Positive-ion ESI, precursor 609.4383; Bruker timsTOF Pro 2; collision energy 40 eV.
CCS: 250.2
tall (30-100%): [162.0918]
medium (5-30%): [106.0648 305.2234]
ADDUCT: [2M+H]+
FORMULA: C18H28N2O2
FRAGMENTS: 305.2234 C18H29N2O2+, 162.0918 C10H12NO+, 106.0648 C7H8N+
RDBE: 6
GROUPS: amide, secondary amine, benzene ring
SMILES: CCNC(=O)c1ccc(CNC2CC(C)(C)OC2(C)C)cc1
